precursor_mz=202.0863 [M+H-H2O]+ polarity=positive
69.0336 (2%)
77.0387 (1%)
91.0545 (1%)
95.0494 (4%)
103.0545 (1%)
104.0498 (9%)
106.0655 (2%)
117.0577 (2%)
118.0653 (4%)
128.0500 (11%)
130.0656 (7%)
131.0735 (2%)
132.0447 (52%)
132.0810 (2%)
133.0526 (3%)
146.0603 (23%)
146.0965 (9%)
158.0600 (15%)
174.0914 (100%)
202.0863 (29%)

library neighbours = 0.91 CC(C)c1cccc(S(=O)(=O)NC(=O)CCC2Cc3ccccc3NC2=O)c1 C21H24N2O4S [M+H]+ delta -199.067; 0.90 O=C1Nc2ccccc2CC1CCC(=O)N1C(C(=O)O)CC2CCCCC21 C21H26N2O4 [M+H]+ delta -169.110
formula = C12H13NO3
neutral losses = CO (carbon monoxide) to 174.0914
smiles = O=C(O)CCC1Cc2ccccc2NC1=O
name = 3-(2-oxo-1,2,3,4-tetrahydroquinolin-3-yl)propanoic acid
instrument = Orbitrap ID-X
collision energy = NCE 20/30/60 merged
